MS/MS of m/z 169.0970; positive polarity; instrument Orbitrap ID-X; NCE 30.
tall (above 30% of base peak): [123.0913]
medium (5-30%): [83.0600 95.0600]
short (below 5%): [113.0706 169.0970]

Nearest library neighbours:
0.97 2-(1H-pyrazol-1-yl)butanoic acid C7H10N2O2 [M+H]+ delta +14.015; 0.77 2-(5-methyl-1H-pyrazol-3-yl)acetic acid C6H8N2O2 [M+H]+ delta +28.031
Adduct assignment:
[M+H]+
Write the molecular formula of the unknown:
C8H12N2O2
Precursor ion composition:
C8H13N2O2+
MS2 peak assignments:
123.0913 C7H11N2+; 95.0600 C5H7N2+; 83.0600 C4H7N2+
Which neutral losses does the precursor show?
CH2O2 (formic acid (or H2O + CO)) to 123.0913
Structure, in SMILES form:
CCC(C(=O)O)n1ccc(C)n1
